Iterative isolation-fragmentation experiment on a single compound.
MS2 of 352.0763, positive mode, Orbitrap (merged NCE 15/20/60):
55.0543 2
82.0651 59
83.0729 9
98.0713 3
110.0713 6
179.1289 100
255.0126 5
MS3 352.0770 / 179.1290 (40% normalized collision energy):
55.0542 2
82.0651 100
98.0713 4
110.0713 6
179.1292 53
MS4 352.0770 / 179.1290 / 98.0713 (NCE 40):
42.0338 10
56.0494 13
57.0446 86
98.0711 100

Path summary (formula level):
C14H19BrN5O+, minus C5H4BrNO gives C9H15N4+, minus C5H7N gives C4H8N3+
{"adduct": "[M+H]+", "formula": "C14H18BrN5O", "smiles": "c1(OC2CCN(Cc3nnc(C)n3C)C2)ccncc1Br"}
